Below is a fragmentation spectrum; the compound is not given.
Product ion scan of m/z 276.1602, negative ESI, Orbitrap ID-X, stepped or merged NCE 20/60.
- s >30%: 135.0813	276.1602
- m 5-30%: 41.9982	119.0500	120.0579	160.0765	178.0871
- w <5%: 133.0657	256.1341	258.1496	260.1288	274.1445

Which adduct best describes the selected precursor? [M-H]-
Neutral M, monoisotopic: 277.1678
Fragment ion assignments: 178.0871 C10H12NO2-; 160.0765 C10H10NO-; 135.0813 C9H11O-; 120.0579 C8H8O-; 119.0500 C8H7O-
Precursor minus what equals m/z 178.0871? C6H10O
Which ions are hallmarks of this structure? 41.9982 = cyanate
Which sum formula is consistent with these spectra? C16H23NO3
Double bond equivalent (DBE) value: 6
Structure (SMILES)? CC(C)c1ccc(C(=O)NC2CCCCC2O)c(O)c1
